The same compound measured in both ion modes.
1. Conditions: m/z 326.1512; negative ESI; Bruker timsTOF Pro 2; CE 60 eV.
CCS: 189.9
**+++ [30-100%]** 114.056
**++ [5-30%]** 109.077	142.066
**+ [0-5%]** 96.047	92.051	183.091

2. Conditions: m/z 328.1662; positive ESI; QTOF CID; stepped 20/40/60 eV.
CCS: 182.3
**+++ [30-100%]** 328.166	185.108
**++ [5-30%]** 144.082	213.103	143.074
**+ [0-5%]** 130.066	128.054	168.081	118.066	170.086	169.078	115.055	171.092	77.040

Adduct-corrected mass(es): 327.1585 from 326.1512 as [M-H]-, 327.1589 from 328.1662 as [M+H]+.
{"formula": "C18H21N3O3", "fragments": "from the [M-H]- precursor, 142.066 C10H8N-; 114.056 C5H8NO2-; 109.077 C6H9N2-", "smiles": "Cc1nn(-c2ccccc2)c(C)c1CC(=O)N1CCC(C(=O)O)C1", "name": "1-[2-(3,5-dimethyl-1-phenyl-1H-pyrazol-4-yl)acetyl]pyrrolidine-3-carboxylic acid"}
